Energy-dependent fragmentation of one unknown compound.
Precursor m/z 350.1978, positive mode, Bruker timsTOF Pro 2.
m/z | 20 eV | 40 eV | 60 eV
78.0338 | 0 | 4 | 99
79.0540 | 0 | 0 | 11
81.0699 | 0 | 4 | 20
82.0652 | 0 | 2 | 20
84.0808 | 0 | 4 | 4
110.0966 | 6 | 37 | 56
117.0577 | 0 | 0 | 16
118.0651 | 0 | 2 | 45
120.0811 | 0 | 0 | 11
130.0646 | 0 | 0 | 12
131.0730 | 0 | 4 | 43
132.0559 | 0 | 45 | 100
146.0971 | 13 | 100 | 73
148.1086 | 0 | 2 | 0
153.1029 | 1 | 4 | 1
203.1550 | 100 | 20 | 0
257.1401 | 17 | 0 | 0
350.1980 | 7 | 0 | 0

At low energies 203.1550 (C13H19N2+) dominates the spectrum; 132.0559 (C7H6N3+) does so at high energies.
ADDUCT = [M+H]+
FRAGMENTS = 257.1401 C14H17N4O+, 203.1550 C13H19N2+, 146.0971 C10H12N+, 132.0559 C7H6N3+, 131.0730 C9H9N+, 130.0646 C9H8N+, 120.0811 C8H10N+, 118.0651 C8H8N+
FORMULA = C20H23N5O
SMILES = CC(c1nc(-c2cccnc2)no1)N1CCC(Nc2ccccc2)CC1
NAME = N-phenyl-1-{1-[3-(pyridin-3-yl)-1,2,4-oxadiazol-5-yl]ethyl}piperidin-4-amine
